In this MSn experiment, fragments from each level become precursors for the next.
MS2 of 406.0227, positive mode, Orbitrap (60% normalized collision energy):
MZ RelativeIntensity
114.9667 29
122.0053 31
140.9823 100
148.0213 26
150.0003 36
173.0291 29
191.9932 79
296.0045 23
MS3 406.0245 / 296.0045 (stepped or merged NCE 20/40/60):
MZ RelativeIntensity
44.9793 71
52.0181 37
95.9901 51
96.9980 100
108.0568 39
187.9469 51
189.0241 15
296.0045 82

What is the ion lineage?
C18H16NO4S3+, minus C6H6S gives C12H10NO4S2+
Adduct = [M+H]+
Formula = C18H15NO4S3
Class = Organoheterocyclic compounds / Thienopyridines
Smiles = COc1ccc(S(=O)(=O)c2csc3c2NC(=O)CC3c2ccsc2)cc1
